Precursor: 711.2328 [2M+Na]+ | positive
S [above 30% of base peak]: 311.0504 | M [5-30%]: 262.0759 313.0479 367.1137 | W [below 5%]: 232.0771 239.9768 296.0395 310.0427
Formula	C15H24N2O3S2
Precursor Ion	C30H48N4NaO6S4+
Smiles	CC(C)(C)S(=O)Cc1cccc(NS(=O)(=O)N2CCCC2)c1
Instrument	Bruker timsTOF Pro 2
Collision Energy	60 eV
Ccs	251.3
